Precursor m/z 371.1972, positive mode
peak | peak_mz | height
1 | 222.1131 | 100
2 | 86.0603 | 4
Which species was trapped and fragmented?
[M+H]+
Candidate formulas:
C21H26N2O4 (+1.8 ppm), C17H30F3O3P (+3.9 ppm), C19H25F3N2O2 (+8.4 ppm), C18H36ClFS2 (-8.6 ppm); 62 CHNOPSFCl formulas within 10 ppm
Formula:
C21H26N2O4
Main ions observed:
222.1131 C12H16NO3+, 86.0603 C4H8NO+
Interpret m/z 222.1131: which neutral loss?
C9H11NO
Hydrogen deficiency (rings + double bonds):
10
Output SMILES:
CCNC(=O)COc1ccc(CNC2c3ccccc3CC2O)cc1OC
Which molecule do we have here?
N-ethyl-2-[4-({[(1R,2S)-2-hydroxy-2,3-dihydro-1H-inden-1-yl]amino}methyl)-2-methoxyphenoxy]acetamide
MS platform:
Bruker timsTOF Pro 2
Energy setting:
20 eV
Collision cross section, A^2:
187.9
